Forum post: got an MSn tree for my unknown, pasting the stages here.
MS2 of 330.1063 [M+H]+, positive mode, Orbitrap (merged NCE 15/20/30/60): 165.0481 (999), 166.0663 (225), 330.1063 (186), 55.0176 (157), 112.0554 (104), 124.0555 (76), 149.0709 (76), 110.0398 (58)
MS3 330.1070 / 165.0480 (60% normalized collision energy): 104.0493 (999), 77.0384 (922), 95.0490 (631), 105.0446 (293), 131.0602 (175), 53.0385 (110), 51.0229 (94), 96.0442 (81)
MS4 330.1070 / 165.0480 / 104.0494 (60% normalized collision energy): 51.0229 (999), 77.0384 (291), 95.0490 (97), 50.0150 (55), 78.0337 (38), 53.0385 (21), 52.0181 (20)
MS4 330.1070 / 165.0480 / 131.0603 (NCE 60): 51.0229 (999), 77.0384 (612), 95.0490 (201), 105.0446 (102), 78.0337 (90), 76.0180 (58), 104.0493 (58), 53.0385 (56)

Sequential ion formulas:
C17H17FN3OS+, minus C9H8FNO gives C8H9N2S+, minus CH3NS gives C7H6N+
C17H17FN3OS+, minus C9H8FNO gives C8H9N2S+, minus H2S gives C8H7N2+
1. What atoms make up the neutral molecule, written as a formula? C17H16FN3OS
2. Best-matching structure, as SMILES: c1(C)cc(C)nc(SCCC(=O)Nc2ccc(F)cc2)c1C#N
